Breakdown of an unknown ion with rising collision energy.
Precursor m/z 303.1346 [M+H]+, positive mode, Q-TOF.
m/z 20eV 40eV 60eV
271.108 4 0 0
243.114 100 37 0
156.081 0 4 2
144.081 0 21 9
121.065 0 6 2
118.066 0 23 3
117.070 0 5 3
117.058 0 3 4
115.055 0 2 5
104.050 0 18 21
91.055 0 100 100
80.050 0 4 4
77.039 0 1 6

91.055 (C7H7+) becomes the base peak at high energy, while 243.114 (C14H15N2O2+) holds that role at low energy.
Question: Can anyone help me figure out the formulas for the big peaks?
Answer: 243.114 C14H15N2O2+, 144.081 C10H10N+, 118.066 C8H8N+, 104.050 C7H6N+, 91.055 C7H7+
Question: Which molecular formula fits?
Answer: C16H18N2O4
Question: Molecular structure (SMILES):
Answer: c1cccc(C(OC)C(=O)N2CC(c3cc(CO)on3)C2)c1
